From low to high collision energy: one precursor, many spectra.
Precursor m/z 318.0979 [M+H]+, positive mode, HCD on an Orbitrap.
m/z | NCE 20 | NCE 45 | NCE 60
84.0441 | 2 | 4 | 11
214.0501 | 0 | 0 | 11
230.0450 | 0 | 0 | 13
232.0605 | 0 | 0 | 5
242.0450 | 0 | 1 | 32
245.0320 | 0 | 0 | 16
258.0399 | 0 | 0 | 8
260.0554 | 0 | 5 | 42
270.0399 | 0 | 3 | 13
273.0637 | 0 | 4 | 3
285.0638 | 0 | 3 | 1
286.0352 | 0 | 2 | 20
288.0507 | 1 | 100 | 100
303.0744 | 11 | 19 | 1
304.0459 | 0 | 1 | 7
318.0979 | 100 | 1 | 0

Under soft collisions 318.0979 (C16H16NO6+) leads; under hard collisions 288.0507 (C14H10NO6+) leads.
Major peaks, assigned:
303.0744 C15H13NO6+, 288.0507 C14H10NO6+, 270.0399 C14H8NO5+, 260.0554 C13H10NO5+, 242.0450 C13H8NO4+
Give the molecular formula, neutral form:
C16H15NO6
Natural-product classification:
Alkaloids / Anthranilic acid alkaloids
Which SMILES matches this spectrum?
COc1c(O)ccc2c(=O)c3c(O)cc(O)c(OC)c3n(C)c12
Assigned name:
buxifoliadine-H
